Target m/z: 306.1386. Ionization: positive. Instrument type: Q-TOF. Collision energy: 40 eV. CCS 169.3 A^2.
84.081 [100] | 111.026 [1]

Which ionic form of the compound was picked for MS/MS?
[M+H]+
Which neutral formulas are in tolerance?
C14H19N5OS (+1.0 ppm), C10H22ClF2N3O3 (-1.5 ppm), C13H21ClFN3O2 (+2.3 ppm), C16H17F2N3O (-8.7 ppm); 27 CHNOPSFCl formulas within 10 ppm
Based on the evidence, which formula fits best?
C14H19N5OS
2D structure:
n1(C2CCCNC2)cnc(C(=O)NCCc2ccsc2)n1
